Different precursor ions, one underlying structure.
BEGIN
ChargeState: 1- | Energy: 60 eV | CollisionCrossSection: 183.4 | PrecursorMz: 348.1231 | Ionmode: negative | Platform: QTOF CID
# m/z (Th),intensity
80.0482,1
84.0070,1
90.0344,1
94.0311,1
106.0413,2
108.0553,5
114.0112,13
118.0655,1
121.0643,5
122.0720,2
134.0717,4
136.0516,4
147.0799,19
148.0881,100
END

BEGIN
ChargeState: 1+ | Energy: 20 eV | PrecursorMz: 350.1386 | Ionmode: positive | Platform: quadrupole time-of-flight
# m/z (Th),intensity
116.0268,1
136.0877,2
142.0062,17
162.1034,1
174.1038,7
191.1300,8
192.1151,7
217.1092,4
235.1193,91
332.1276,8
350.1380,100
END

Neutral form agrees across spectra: 349.1304 from 348.1231 as [M-H]-; 349.1313 from 350.1386 as [M+H]+.
1. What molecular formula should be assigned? C16H20ClN5O2
2. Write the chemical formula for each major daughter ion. from the [M-H]- precursor, 148.0881 C8H10N3-; 136.0516 C6H6N3O-; 134.0717 C7H8N3-; 114.0112 C5H5ClN-; 108.0553 C5H6N3-
3. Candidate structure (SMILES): c1c(Cl)cc(C(=O)NCC2CCC(c3nc(C4CC4)n[nH]3)O2)n1C
